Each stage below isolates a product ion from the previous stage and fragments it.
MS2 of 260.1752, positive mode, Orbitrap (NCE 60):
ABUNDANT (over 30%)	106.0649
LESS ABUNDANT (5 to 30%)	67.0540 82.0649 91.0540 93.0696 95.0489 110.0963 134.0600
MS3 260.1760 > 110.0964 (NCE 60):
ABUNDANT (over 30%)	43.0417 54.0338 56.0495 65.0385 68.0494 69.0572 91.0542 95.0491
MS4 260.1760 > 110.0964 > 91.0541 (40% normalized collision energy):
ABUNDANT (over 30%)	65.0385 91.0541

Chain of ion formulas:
C15H22N3O+ -(C8H10N2O)-> C7H12N+ -(H5N)-> C7H7+
adduct	[M+H]+
formula	C15H21N3O
smiles	O=C(CCc1ccncc1)NC1CC2CCC(C1)N2
